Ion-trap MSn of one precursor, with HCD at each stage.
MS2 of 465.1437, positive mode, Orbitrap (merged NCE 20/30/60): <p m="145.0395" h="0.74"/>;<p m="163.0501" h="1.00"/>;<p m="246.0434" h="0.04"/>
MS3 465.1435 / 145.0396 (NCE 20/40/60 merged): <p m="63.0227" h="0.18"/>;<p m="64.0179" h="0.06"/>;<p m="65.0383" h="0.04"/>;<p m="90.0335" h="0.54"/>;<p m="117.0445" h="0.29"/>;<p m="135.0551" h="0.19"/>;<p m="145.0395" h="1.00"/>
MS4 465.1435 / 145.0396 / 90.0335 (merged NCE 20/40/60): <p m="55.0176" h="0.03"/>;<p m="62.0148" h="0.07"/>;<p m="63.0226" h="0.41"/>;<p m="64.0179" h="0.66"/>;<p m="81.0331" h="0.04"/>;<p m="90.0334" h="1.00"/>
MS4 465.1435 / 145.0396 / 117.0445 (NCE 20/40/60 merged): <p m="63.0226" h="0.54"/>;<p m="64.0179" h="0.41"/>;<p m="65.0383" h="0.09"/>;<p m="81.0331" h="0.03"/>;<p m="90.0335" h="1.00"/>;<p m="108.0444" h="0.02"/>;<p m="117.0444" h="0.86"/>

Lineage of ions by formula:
C23H22ClN6O3+, minus C15H17ClN4O2 gives C8H5N2O+, minus C2HNO gives C6H4N+
C23H22ClN6O3+, minus C15H17ClN4O2 gives C8H5N2O+, minus CO gives C7H5N2+
Adduct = [M+H]+
Formula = C23H21ClN6O3
Smiles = COCCOc1nc(-c2ccc(Cl)nc2)nc2c1CN(C(=O)c1ncn3ccccc13)CC2
Name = THPP-1
